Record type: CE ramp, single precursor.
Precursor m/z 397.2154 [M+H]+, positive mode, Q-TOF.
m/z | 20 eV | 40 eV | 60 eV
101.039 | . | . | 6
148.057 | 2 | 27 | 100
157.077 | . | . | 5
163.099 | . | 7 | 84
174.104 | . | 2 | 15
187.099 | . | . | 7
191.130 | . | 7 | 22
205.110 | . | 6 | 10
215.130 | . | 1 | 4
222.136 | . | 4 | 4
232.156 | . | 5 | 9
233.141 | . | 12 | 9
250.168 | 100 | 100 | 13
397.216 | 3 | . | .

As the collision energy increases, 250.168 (C12H20N5O+) gives way to 148.057 (C9H7FN+) as the dominant ion.
- Determine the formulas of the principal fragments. 250.168 C12H20N5O+, 233.141 C12H17N4O+, 205.110 C10H13N4O+, 148.057 C9H7FN+
- Give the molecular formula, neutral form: C21H25FN6O
- Proposed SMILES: CNC(=O)c1nc(C)c(C)c(N2CCC(NCc3cc4c(F)cccc4[nH]3)C2)n1
